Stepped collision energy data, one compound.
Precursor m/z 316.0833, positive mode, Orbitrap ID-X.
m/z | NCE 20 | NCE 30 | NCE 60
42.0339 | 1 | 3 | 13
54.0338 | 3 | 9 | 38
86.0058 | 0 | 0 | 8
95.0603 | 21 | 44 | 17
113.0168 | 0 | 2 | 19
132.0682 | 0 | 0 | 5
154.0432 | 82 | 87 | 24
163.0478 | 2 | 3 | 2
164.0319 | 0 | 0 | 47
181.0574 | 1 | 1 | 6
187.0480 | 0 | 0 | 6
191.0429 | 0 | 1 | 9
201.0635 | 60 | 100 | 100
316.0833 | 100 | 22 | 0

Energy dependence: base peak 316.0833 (C12H13F3N5S+) at low CE -> 201.0635 (C9H8F3N2+) at high CE.
adduct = [M+H]+
fragments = 201.0635 C9H8F3N2+; 154.0432 C6H8N3S+; 113.0168 C4H5N2S+; 95.0603 C5H7N2+; 54.0338 C3H4N+; 42.0339 C2H4N+
formula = C12H12F3N5S
smiles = Cc1nnc(N2CC(Nc3ccc(C(F)(F)F)cn3)C2)s1
